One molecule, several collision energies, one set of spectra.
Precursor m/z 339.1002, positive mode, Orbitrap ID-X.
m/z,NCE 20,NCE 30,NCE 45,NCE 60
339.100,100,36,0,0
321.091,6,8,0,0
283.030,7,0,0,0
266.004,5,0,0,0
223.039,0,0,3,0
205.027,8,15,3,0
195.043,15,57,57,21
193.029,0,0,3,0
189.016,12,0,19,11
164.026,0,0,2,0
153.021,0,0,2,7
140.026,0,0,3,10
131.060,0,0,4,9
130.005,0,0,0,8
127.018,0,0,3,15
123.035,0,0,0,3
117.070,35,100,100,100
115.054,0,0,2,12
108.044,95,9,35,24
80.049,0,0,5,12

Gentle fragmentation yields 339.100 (C18H16ClN4O+) as the main ion, while stronger fragmentation makes 117.070 (C9H9+) the main ion.
{"adduct": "[M+H]+", "fragments": "205.027 C9H6ClN4+, 195.043 C8H8ClN4+, 127.018 C9H3O+, 117.070 C9H9+, 115.054 C9H7+, 80.049 C5H6N+", "formula": "C18H15ClN4O", "smiles": "O=C(Nc1ccn(-c2ncccc2Cl)n1)C1CCc2ccccc21"}
